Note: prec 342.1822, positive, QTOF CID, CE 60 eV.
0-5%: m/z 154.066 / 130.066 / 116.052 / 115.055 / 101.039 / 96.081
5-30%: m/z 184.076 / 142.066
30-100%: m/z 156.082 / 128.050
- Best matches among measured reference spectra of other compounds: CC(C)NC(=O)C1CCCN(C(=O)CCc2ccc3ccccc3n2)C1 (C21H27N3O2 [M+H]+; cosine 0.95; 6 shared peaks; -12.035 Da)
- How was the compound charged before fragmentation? [M+H]+
- Which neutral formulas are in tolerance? C19H23N3O3 (+2.9 ppm), C13H25F2N3O5 (-3.8 ppm), C13H24N7O2P (+5.9 ppm), C16H27N3O3S (-7.0 ppm); 41 CHNOPSFCl formulas within 10 ppm
- Proposed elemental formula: C19H23N3O3
- Inferred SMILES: c1(CCC(=O)N2CCCC(O)(CC(N)=O)C2)ccc2ccccc2n1
